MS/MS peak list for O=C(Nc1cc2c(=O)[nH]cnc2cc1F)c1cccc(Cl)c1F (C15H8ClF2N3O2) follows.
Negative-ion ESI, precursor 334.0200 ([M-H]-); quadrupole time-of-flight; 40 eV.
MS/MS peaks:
131.024 (4) 157.028 (6) 177.034 (14) 204.022 (89) [C9H3FN3O2-] 243.013 (6) 271.008 (49) 278.038 (75) [C15H5FN3O2-] 314.015 (100) [C15H6ClFN3O2-]
